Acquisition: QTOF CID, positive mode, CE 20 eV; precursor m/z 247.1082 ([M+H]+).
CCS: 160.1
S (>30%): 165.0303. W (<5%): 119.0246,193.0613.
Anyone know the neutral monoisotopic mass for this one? 246.1004
Which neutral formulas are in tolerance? C13H14N2O3 (+2.0 ppm), C8H15ClN6O (+5.4 ppm), C7H15N6O2P (+6.1 ppm), C11H11FN6 (-8.1 ppm); 16 CHNOPSFCl formulas within 10 ppm
What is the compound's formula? C13H14N2O3
Groups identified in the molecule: ester, pyridine
Structure, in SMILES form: C(C)c1noc2ncc(C(=O)OC(C)C=C)cc12
Title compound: but-3-en-2-yl 3-ethyl-[1,2]oxazolo[5,4-b]pyridine-5-carboxylate
